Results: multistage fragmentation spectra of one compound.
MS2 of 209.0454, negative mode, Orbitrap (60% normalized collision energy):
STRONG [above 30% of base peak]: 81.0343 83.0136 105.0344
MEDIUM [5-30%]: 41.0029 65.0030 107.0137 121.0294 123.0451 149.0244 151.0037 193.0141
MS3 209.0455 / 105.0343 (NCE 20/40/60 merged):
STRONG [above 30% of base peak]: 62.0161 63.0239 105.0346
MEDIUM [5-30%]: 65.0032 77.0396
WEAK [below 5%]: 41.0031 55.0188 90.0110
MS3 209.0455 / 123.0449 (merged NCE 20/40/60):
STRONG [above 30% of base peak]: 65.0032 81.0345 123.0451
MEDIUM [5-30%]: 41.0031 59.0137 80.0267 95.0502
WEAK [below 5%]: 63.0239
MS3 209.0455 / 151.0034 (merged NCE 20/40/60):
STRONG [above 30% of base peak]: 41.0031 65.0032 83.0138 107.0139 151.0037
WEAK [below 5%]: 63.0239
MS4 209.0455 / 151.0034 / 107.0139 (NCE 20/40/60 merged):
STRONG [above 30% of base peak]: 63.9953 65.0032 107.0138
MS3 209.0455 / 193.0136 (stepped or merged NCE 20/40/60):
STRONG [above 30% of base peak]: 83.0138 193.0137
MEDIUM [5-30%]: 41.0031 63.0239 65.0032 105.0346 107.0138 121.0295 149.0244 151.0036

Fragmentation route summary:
C10H9O5-, minus C3H4O4 gives C7H5O-
C10H9O5-, minus C3H2O3 gives C7H7O2-
C10H9O5-, minus C3H6O gives C7H3O4-, minus CO2 gives C6H3O2-
C10H9O5-, minus CH4 gives C9H5O5-
adduct	[M-H]-
formula	C10H10O5
smiles	CC(=O)c1c(O)cc(O)c(C(C)=O)c1O
name	2,4-Diacetylphloroglucinol
